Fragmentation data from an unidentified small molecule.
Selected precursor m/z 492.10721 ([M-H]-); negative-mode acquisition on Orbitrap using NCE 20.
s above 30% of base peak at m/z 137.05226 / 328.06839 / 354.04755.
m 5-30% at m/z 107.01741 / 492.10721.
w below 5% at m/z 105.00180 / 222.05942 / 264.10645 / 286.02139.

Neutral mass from [M-H]-: 492.10721 + 1.0073 = 493.1145 Da.
Formula: C22H24FN3O5S2, +0.7 ppm, RDBE 12 (one of 205 candidates at 5 ppm).
Assigned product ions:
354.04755 C15H16NO5S2-, loss of C7H7FN2
328.06839 C14H18NO4S2-, loss of C8H5FN2O
286.02139 C11H12NO4S2-, loss of C11H11FN2O
137.05226 C7H6FN2-, loss of C15H17NO5S2
107.01741 C3H7O2S-, loss of C19H16FN3O3S
105.00180 C3H5O2S-, loss of C19H18FN3O3S
Which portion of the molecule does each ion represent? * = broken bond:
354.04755 *C(=O)c1c(S(=O)(=O)CCC)c(S(=O)(=O)CCC)c2ccccn12
328.06839 *c1c(S(=O)(=O)CCC)c(S(=O)(=O)CCC)c2ccccn12
137.05226 *NN=Cc1cccc(F)c1
The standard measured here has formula C22H24FN3O5S2 and structure C(CC)S(=O)(=O)c1c(S(=O)(=O)CCC)c(C(=O)NN=Cc2cccc(F)c2)n2ccccc12.
